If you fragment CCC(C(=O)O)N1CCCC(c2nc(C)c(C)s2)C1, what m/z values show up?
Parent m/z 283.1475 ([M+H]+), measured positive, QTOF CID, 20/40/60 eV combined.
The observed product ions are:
(102.0919, 0.10) "C5H12NO+"
(110.0973, 0.11) "C7H12N+"
(124.1128, 0.06) "C8H14N+"
(126.0382, 0.08) "C6H8NS+"
(127.0455, 0.05) "C6H9NS+"
(130.0872, 0.06) "C6H12NO2+"
(140.0539, 0.11) "C7H10NS+"
(166.0692, 0.03) "C9H12NS+"
(168.0852, 0.09) "C9H14NS+"
(180.0851, 0.06) "C10H14NS+"
(237.1429, 0.62) "C13H21N2S+"
(283.1480, 1.00) "C14H23N2O2S+"
